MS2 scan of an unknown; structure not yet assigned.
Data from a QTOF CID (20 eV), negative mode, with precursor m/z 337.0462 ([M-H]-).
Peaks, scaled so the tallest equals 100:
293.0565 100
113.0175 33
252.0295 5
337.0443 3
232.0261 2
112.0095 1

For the [M-H]- case the neutral comes to 337.0462 + 1.0073 = 338.0535 Da.
Taking C15H12F2N2O3S from the 123 candidates at 10 ppm (-0.6 ppm error, RDBE 10).
Fragment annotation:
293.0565 C14H11F2N2OS-, loss of carbon dioxide (CO2)
113.0175 C4H5N2S-, loss of C11H6F2O3
Fragment-to-structure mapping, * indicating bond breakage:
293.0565 *c1csc(CNC(=O)C2CC2c2ccc(F)cc2F)n1
113.0175 *NCc1nc(*)cs1
Solution: 2-({[2-(2,4-difluorophenyl)cyclopropyl]formamido}methyl)-1,3-thiazole-4-carboxylic acid (C15H12F2N2O3S), SMILES O=C(O)c1csc(CNC(=O)C2CC2c2ccc(F)cc2F)n1.
